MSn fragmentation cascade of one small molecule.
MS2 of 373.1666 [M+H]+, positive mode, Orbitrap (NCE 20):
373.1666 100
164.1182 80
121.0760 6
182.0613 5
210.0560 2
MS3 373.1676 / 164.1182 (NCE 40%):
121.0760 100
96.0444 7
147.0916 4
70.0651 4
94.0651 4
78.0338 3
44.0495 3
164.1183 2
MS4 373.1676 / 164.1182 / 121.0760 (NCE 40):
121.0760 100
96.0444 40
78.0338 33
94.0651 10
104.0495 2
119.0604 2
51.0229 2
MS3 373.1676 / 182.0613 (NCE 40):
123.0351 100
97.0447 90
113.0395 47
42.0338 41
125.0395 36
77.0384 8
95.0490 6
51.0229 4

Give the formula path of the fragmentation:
C19H22FN4O3+, minus C10H8FNO3 gives C9H14N3+, minus C2H5N gives C7H9N2+
C19H22FN4O3+, minus C10H13N3O gives C9H9FNO2+
Chemical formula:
C19H21FN4O3
Name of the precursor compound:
2-(4-FLUOROPHENOXY)-N-{2-OXO-2-[4-(PYRIDIN-2-YL)PIPERAZIN-1-YL]ETHYL}ACETAMIDE
Structure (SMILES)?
O=C(COc1ccc(F)cc1)NCC(=O)N1CCN(c2ccccn2)CC1
